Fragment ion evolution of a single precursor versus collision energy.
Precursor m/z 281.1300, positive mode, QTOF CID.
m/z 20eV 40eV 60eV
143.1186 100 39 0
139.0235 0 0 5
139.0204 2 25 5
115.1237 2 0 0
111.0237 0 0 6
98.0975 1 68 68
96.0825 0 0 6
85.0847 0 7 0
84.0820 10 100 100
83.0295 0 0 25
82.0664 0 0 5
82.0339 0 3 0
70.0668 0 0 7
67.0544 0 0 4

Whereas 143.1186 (C7H15N2O+) is the most intense fragment under gentle conditions, 84.0820 (C5H10N+) prevails under harsh ones.
Adduct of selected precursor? [M+H]+
Give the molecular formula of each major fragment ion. 143.1186 C7H15N2O+, 139.0204 C7H4FO2+, 98.0975 C6H12N+, 84.0820 C5H10N+, 83.0295 C5H4F+
Best-fit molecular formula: C14H17FN2O3
Top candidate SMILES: CN(C(=O)c1c(O)cccc1F)C1CCCCNC1=O
